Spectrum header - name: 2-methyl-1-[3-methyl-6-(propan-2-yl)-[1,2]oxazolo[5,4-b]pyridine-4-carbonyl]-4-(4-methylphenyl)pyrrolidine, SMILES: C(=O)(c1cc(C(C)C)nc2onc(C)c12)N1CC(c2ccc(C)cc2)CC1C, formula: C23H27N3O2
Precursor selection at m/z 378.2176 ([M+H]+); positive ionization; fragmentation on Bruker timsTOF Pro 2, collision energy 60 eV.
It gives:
strong (>30%): 204.0780 [C10H10N3O2+] 105.0706 [C8H9+] 205.0873 129.0706 [C10H9+] 147.0565 190.0686 115.0551 [C9H7+] 91.0549 [C7H7+] 189.0730 320.1399 [C19H18N3O2+]
medium (5-30%): 131.0866 [C10H11+] 162.0801 [C9H10N2O+] 216.0782 [C11H10N3O2+] 117.0710 [C9H9+] 289.0990 [C18H13N2O2+] 176.0858
